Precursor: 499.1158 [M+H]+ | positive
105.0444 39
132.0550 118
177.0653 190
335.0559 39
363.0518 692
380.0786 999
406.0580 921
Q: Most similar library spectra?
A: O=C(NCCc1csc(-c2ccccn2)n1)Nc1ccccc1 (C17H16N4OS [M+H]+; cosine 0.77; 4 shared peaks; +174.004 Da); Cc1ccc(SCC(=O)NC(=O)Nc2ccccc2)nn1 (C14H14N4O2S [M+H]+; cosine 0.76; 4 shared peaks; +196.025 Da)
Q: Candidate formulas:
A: C23H17F3N6O2S (-0.1 ppm), C15H21F2N6O9P (+1.9 ppm), C22H22Cl2F6N2 (+4.2 ppm), C13H24F6N2O9S (-4.3 ppm); 258 CHNOPSFCl formulas within 5 ppm
Q: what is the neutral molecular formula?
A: C23H17F3N6O2S
Q: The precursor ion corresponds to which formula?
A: C23H18F3N6O2S+
Q: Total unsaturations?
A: 17
Q: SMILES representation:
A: O=C(CSc1nnc(-c2ccncc2)n1-c1cccc(C(F)(F)F)c1)NC(=O)Nc1ccccc1
Q: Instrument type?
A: Orbitrap ID-X
Q: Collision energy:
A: 30% (normalized)
